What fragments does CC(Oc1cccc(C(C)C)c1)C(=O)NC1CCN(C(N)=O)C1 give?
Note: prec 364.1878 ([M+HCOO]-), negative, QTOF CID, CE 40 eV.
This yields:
mz,intensity,formula
119.0493,4,C8H7O-
120.0575,2,C6H6N3-
134.0972,5,C9H12N-
135.0812,100,C9H11O-
201.1401,8,C13H17N2-
203.1551,96,C13H19N2-
275.1766,6,C16H23N2O2-
CCS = 187.1
